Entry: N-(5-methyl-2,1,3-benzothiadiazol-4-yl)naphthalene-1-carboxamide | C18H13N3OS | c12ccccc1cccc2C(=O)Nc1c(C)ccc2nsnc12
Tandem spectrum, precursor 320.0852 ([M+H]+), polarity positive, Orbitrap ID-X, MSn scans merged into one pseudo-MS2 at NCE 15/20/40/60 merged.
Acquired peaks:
[peak 51.023 / 7 | peak 77.038 / 10 [C6H5+] | peak 95.049 / 13 | peak 105.045 / 12 | peak 122.006 / 30 | peak 126.046 / 8 [C10H6+] | peak 127.054 / 21 [C10H7+] | peak 128.062 / 6 [C10H8+] | peak 145.065 / 36 | peak 149.017 / 8 [C7H5N2S+] | peak 155.049 / 62 [C11H7O+] | peak 155.060 / 48 | peak 269.095 / 7 | peak 301.067 / 10 [C18H11N3S+] | peak 302.075 / 100 [C18H12N3S+] | peak 320.085 / 14 [C18H14N3OS+]]
